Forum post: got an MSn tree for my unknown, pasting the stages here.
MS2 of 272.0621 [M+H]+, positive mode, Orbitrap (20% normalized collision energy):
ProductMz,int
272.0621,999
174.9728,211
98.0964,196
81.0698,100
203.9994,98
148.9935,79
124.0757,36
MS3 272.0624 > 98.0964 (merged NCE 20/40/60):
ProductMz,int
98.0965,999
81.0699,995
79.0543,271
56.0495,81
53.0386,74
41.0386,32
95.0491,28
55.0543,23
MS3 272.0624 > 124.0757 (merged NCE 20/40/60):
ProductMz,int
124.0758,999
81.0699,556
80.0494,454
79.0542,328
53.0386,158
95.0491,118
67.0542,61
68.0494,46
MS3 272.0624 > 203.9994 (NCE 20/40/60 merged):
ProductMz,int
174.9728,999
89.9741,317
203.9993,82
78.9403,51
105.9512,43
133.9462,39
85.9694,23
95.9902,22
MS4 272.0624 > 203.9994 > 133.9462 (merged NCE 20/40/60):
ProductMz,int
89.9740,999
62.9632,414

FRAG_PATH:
C11H15ClN3OS+ -(C5H3ClN2OS)-> C6H12N+
C11H15ClN3OS+ -(C4H5ClN2S)-> C7H10NO+
C11H15ClN3OS+ -(C5H8)-> C6H7ClN3OS+
FORMULA	C11H14ClN3OS
SMILES	Cc1nsc(NC(=O)N2CC3CCCC32)c1Cl
NAME	N-(4-chloro-3-methyl-1,2-thiazol-5-yl)-6-azabicyclo[3.2.0]heptane-6-carboxamide
